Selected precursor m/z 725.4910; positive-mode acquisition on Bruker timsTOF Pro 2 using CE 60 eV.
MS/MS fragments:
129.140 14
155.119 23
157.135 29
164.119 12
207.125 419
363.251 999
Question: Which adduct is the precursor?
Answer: [2M+H]+
Question: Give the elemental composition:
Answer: C18H30N6O2
Question: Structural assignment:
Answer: CCCN1CCCN(C(=O)NC2CCc3nnc(C(C)C)n3C2)CC1=O
